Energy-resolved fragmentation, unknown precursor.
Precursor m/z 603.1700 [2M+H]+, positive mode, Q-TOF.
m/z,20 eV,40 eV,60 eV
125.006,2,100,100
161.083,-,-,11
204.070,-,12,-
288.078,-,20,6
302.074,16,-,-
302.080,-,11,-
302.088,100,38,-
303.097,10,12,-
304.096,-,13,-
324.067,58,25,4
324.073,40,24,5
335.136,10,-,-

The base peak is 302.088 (C13H20NO3S2+) when the collision energy is low and 125.006 (C6H5OS+) when it is high.
formula: C13H19NO3S2
smiles: CCS(=O)(=O)C1CCN(C(=O)c2ccc(C)s2)CC1
